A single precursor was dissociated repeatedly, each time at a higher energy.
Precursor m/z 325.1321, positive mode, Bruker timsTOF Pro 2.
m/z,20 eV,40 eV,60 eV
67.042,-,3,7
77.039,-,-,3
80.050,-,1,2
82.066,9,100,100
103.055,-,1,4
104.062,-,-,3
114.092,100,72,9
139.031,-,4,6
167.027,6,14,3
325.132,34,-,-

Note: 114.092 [C6H12NO+] is the top peak at low CE, replaced by 82.066 [C5H8N+] once the energy is high.
{"adduct": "[M+H]+", "formula": "C16H21ClN2O3", "smiles": "C1(C(=O)NCc2cc(Cl)cc3c2OCC3)CC(OC)CN1C"}
